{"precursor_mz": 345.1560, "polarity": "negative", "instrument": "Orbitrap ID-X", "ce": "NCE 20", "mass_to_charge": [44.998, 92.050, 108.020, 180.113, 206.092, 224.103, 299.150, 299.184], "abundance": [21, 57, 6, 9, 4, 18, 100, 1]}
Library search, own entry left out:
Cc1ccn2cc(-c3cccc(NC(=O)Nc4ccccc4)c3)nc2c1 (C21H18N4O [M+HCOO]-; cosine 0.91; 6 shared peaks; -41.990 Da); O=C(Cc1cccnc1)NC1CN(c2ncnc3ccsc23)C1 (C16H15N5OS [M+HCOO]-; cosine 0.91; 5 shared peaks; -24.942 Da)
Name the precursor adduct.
[M+HCOO]-
Give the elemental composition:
C16H20N4O2
Elemental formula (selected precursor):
C17H21N4O4-
Which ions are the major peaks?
299.150 C16H19N4O2-, 206.092 C10H12N3O2-, 180.113 C9H14N3O-, 108.020 C4H2N3O-, 92.050 C6H6N-
What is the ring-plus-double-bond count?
9
Q: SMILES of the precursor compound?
O=C(Nc1ccccc1)Nc1cnn(CC2CCOCC2)c1
